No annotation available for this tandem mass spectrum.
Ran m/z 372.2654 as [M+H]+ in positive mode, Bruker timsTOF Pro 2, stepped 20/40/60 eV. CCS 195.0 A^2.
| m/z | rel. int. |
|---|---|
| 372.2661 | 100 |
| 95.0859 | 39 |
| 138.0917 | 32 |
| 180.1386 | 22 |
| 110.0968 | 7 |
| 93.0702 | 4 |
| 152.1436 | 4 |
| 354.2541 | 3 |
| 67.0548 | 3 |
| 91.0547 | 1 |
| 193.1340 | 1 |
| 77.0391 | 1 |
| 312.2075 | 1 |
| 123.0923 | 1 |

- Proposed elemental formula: C22H33N3O2
- Assigned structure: Cc1ccc(NC(=O)C(C)C)cc1NC(=O)C1CC2CCC(C1)N2C(C)C
